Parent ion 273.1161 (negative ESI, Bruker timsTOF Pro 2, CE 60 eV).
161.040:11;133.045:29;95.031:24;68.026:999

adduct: [M-H]-
formula: C14H15FN4O
smiles: O=C(CCn1ccnn1)NC1CC1c1cccc(F)c1
name: N-[(1R,2S)-2-(3-fluorophenyl)cyclopropyl]-3-(1H-1,2,3-triazol-1-yl)propanamide
